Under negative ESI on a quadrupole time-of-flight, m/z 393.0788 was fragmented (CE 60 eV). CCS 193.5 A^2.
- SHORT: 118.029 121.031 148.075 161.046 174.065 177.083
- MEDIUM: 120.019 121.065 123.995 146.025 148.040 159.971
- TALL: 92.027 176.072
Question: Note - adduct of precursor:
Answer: [M-H]-
Question: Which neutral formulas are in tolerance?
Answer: C19H20Cl2N2O3 (+2.5 ppm), C12H19FN6O4S2 (-8.2 ppm), C20H23ClO2S2 (+8.3 ppm); 202 CHNOPSFCl formulas within 10 ppm
Question: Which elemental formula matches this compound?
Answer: C19H20Cl2N2O3
Question: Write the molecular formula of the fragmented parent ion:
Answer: C19H19Cl2N2O3-
Question: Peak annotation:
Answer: 176.072 C10H10NO2-, 159.971 C6H4Cl2N-, 123.995 C6H3ClN-, 121.065 C8H9O-, 118.029 C7H4NO-
Question: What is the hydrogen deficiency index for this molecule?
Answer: 10
Question: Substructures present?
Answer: amide, benzene ring, aryl chloride
Question: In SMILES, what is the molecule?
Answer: CCOc1ccc(C(=O)N(CC)CC(=O)Nc2c(Cl)cccc2Cl)cc1
